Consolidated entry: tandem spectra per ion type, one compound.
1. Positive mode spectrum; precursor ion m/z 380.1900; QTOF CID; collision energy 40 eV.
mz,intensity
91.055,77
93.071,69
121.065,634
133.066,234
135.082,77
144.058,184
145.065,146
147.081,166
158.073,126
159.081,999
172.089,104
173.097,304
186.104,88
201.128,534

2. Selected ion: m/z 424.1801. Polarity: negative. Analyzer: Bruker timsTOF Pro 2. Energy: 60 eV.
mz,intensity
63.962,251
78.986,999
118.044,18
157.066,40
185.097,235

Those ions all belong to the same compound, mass 379.1827 from 380.1900 as [M+H]+, 379.1819 from 424.1801 as [M+HCOO]-.
Elemental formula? C20H29NO4S
Can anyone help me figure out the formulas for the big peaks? from the [M+H]+ precursor, 201.128 C14H17O+; 173.097 C12H13O+; 159.081 C11H11O+; 133.066 C9H9O+; 121.065 C8H9O+
Can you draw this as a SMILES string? COc1ccc(C2(C(=O)NC(C)CCS(C)(=O)=O)CC3(CCC3)C2)cc1
